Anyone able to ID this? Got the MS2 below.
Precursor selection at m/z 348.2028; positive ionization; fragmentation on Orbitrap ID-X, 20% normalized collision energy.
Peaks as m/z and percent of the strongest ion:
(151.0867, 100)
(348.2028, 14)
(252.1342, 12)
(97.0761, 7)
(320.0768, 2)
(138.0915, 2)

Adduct [M+H]+ -> M = 348.2028 - 1.0073 = 347.1955 Da
Got 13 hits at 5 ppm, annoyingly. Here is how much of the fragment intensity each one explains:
C17H25N5O3 -0.6 ppm, 98%
C12H26ClN9O +1.8 ppm, 98%
C11H26N9O2P +2.3 ppm, 98%
Tie-break: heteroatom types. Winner C17H25N5O3 (-0.6 ppm, RDBE 8); runner-up C12H26ClN9O needs more element kinds.
The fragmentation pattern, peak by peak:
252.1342 C12H18N3O3+, loss of C5H8N2
151.0867 C8H11N2O+, loss of C9H15N3O2
97.0761 C5H9N2+, loss of C12H17N3O3
Portions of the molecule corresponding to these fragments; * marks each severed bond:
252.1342 *CCC(=O)N1CCCC(OCc2nc(C)no2)C1
151.0867 *C(=O)CCn1nc(C)cc1C
97.0761 *n1nc(C)cc1C
Annotated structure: 3-(3,5-DIMETHYL-1H-PYRAZOL-1-YL)-1-{3-[(3-METHYL-1,2,4-OXADIAZOL-5-YL)METHOXY]PIPERIDIN-1-YL}PROPAN-1-ONE (C17H25N5O3), N1(C(=O)CCn2nc(C)cc2C)CCCC(OCc2nc(C)no2)C1
